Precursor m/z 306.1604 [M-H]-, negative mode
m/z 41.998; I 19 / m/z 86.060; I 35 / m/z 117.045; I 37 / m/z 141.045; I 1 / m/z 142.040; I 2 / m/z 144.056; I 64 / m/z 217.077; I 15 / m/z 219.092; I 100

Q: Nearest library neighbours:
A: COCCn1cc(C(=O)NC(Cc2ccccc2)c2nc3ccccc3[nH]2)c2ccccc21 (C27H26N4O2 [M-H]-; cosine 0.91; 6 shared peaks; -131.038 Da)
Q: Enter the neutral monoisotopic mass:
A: 307.1685
Q: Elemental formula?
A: C19H21N3O
Q: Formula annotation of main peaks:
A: 219.092 C15H11N2-, 217.077 C15H9N2-, 144.056 C8H6N3-, 117.045 C7H5N2-, 86.060 C4H8NO-, 41.998 CNO-
Q: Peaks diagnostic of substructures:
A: 41.998 = cyanate
Q: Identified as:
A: N-[1-(1H-benzimidazol-2-yl)-2-phenylethyl]-2-methylpropanamide
Q: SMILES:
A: CC(C)C(=O)NC(Cc1ccccc1)c1nc2ccccc2[nH]1
Q: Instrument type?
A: Orbitrap ID-X
Q: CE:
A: 60% (normalized)
